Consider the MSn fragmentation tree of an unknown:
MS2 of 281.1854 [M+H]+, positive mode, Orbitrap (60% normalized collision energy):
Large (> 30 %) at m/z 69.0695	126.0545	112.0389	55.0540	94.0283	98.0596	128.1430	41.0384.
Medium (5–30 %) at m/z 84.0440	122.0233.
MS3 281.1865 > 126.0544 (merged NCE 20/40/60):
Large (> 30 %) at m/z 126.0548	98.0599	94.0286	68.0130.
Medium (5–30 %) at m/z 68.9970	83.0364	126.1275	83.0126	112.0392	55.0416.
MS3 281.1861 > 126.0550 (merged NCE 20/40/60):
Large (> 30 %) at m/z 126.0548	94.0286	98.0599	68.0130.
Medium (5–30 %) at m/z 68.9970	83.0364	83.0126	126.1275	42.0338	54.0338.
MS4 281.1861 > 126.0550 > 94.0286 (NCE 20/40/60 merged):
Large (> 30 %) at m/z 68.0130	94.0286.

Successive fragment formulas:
C15H25N2O3+ -(C9H17NO)-> C6H8NO2+ -(CH4O)-> C5H4NO+
formula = C15H24N2O3
smiles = CCC1CCCN(C(=O)CCc2cc(OC)no2)CC1
